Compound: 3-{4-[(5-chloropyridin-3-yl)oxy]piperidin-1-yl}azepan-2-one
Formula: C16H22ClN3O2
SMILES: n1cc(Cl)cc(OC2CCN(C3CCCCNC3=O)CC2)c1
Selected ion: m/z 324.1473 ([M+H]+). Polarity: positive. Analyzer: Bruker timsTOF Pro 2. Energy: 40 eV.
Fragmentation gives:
mass/charge	intensity (%)
195.1495	12
167.1547	14
141.1027	23
130.0059	6
124.1125	10
113.1077	11
112.0761	7
98.0969	35
86.0971	10
84.0814	100
82.0657	5
Ion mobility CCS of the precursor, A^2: 182.2
